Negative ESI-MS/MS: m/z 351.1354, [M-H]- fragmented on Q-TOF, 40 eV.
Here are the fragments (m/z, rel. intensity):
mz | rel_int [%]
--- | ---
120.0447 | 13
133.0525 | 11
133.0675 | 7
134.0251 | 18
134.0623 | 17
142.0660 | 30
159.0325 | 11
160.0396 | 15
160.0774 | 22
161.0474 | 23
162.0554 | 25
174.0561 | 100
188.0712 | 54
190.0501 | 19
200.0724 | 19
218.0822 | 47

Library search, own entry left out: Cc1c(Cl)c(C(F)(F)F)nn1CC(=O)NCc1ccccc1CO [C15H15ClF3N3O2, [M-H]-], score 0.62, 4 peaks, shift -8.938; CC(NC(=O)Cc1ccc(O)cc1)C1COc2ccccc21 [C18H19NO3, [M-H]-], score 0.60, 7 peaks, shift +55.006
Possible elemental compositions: C20H20N2O4 (+1.0 ppm), C12H24F4N2O3S (-4.8 ppm), C17H24N2O4S (-8.5 ppm), C16H30ClO2PS (+9.7 ppm); 76 CHNOPSFCl formulas within 10 ppm
Which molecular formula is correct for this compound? C20H20N2O4
Translate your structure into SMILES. O=C(Nc1ccc2c(c1)OCCCO2)C1CCN1C(=O)c1ccccc1
What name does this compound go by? 1-benzoyl-N-(3,4-dihydro-2H-1,5-benzodioxepin-7-yl)azetidine-2-carboxamide
